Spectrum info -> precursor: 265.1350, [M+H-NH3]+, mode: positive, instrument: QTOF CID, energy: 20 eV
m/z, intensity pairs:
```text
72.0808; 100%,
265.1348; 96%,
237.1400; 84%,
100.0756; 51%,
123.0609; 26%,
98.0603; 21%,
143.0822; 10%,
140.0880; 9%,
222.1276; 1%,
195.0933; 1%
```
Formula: C14H20FN3O2
Smiles: NC(=O)C(C)(C)CNC(=O)NCCc1cccc(F)c1
Name: 3-({[2-(3-fluorophenyl)ethyl]carbamoyl}amino)-2,2-dimethylpropanamide
